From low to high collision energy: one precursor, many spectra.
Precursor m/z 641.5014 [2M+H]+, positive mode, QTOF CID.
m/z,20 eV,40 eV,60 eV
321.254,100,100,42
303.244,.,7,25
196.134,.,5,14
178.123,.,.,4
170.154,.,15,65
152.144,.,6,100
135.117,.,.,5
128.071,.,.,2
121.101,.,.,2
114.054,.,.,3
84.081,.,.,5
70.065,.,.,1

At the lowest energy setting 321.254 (C19H33N2O2+) is the base peak; at the highest, 152.144 (C10H18N+) is.
Main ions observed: 321.254 C19H33N2O2+, 303.244 C19H31N2O+, 196.134 C11H18NO2+, 170.154 C10H20NO+, 152.144 C10H18N+. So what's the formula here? C19H32N2O2. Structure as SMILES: O=C(NCC1CC2CCC1C2)N1CCC(O)C(C2CCCC2)C1.
